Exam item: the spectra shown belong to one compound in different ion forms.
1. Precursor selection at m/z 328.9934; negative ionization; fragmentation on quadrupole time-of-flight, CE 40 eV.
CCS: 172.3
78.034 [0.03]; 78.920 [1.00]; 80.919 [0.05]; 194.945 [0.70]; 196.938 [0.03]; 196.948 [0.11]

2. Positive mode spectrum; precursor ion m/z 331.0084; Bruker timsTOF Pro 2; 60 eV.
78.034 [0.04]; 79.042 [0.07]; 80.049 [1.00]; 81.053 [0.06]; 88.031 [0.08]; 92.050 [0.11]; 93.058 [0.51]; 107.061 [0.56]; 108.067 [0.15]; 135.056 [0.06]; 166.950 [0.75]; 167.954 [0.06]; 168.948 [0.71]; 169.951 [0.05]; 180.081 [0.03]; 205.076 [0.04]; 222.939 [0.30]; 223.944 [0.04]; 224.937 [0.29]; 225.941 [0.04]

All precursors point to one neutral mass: 330.0007 from 328.9934 as [M-H]-; 330.0011 from 331.0084 as [M+H]+.
FORMULA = C15H11BrN2O2
FRAGMENTS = from the [M-H]- precursor, 194.945 C8H4BrO-, 78.920 Br-, 78.034 C5H4N-
SMILES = O=C(NCc1ccncc1)c1cc2cc(Br)ccc2o1
